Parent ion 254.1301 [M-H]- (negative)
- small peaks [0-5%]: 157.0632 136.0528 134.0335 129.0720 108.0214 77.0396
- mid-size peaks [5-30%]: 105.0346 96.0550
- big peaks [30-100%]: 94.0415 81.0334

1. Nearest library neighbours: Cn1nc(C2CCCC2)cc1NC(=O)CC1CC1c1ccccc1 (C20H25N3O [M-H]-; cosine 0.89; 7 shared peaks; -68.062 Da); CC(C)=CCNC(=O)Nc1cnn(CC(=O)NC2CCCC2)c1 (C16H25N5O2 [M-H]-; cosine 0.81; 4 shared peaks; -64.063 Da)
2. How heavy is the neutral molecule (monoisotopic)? 255.1372
3. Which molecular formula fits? C15H17N3O
4. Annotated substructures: amide, benzene ring, pyrazole
5. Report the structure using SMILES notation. Cn1nccc1NC(=O)CC1CC1c1ccccc1
6. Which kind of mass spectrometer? Bruker timsTOF Pro 2
7. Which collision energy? 60 eV
8. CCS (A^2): 165.9
